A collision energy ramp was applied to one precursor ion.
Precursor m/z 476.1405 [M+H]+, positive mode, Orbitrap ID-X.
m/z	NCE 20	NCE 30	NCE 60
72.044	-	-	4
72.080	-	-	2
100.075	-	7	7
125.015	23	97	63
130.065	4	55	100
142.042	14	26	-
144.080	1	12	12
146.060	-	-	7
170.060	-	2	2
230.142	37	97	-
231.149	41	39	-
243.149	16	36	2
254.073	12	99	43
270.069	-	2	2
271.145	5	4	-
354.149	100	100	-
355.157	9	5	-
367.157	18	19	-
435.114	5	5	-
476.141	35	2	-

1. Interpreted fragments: 231.149 C14H19N2O+, 142.042 C7H9ClN+, 130.065 C9H8N+, 125.015 C7H6Cl+
2. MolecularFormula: C23H26ClN3O4S
3. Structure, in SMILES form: CCN(CC)C(=O)Cn1cc(S(=O)(=O)CC(=O)NCc2ccccc2Cl)c2ccccc21
